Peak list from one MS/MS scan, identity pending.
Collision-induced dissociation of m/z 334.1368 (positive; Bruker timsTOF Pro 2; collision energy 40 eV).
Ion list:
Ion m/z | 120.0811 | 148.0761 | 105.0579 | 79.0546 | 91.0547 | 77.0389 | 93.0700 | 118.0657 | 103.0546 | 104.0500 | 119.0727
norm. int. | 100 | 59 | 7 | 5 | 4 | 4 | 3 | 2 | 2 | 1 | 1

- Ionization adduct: [M+H]+
- Main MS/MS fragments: 148.0761 C9H10NO+, 120.0811 C8H10N+, 105.0579 C7H7N+, 91.0547 C7H7+, 79.0546 C6H7+
- Which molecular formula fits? C17H17F2N3O2
- Count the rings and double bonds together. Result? 10
- Functional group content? amide; aniline nitrogen; benzene ring; aryl fluoride
- Inferred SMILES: CC(=O)Nc1cc(F)c(F)cc1NC(=O)c1cccc(N(C)C)c1
- Putative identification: 3-(dimethylamino)-N-(2-acetamido-4,5-difluorophenyl)benzamide
